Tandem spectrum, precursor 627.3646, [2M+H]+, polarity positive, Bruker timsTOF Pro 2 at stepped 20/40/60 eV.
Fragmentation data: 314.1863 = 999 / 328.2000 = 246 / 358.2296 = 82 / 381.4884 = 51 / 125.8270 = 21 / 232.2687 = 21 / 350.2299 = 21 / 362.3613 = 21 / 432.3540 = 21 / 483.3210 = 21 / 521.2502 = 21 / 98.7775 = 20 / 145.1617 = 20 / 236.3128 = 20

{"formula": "C18H23N3O2", "precursor_ion": "C36H47N6O4+", "smiles": "O=C(NC1CC1)c1ccc(C(=O)N2CCCC3CNCC32)cc1"}
